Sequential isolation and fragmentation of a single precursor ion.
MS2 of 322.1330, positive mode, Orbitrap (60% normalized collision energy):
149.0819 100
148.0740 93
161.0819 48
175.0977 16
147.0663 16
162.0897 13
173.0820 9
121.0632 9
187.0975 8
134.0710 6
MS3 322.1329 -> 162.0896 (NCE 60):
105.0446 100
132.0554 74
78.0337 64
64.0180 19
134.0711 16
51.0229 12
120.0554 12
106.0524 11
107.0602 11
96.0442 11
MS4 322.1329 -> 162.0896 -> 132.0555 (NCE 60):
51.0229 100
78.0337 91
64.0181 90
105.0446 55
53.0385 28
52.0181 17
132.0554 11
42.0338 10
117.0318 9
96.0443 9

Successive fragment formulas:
C14H20N5O2S+ -(C6H10NO2S)-> C8H10N4+ -(CH4N)-> C7H6N3+
ADDUCT	[M+H]+
FORMULA	C14H19N5O2S
SMILES	Cn1ccc2c(N3CCN(S(=O)(=O)C4CC4)CC3)ncnc21
